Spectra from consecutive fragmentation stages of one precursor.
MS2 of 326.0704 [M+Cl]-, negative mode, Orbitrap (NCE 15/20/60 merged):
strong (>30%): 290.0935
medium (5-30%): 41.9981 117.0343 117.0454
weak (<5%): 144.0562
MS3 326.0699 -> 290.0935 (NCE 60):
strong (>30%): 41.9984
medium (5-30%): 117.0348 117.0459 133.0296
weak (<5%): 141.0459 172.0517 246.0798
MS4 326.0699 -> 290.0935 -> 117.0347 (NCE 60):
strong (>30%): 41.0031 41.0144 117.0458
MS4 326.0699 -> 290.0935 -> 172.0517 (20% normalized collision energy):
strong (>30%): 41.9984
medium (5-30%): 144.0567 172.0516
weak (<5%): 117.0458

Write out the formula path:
C17H13ClN3O2- -(ClH)-> C17H12N3O2- -(C9H7N3O)-> C8H5O-
C17H13ClN3O2- -(ClH)-> C17H12N3O2- -(C8H6O)-> C9H6N3O-
{"formula": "C17H13N3O2", "smiles": "O=C(NCc1nc2ccccc2[nH]1)c1coc2ccccc12"}
